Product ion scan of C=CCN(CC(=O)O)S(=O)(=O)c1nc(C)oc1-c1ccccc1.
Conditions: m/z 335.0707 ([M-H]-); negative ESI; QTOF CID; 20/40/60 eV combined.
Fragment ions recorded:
115.043,22%;
116.051,20%;
158.062,100%;
222.023,26%;
277.065,13%;
335.072,6%
CCS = 172.8
